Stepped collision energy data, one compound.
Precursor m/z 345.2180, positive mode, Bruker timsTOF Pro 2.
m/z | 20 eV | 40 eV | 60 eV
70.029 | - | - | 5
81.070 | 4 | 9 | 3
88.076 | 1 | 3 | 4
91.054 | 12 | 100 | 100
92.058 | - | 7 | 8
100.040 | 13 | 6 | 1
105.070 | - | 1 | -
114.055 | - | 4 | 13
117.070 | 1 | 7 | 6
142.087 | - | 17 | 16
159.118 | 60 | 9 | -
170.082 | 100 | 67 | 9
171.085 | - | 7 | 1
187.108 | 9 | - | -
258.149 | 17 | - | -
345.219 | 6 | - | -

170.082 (C8H12NO3+) is most intense at low collision energy but is overtaken by 91.054 (C7H7+) at high collision energy.
adduct	[M+H]+
formula	C20H28N2O3
name	N-[cyclopentyl(phenyl)methyl]-4-(morpholin-4-yl)-4-oxobutanamide
smiles	O=C(CCC(=O)N1CCOCC1)NC(c1ccccc1)C1CCCC1
